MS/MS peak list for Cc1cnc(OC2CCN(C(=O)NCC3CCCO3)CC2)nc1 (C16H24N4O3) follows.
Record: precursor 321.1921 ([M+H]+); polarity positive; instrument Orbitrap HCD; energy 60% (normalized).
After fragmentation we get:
42.034	7	C2H4N+
55.054	36	C4H7+
56.049	42	C3H6N+
67.054	37	C5H7+
82.065	4	C5H8N+
84.080	100	C5H10N+
110.060	18	C6H8NO+
111.055	15	C5H7N2O+
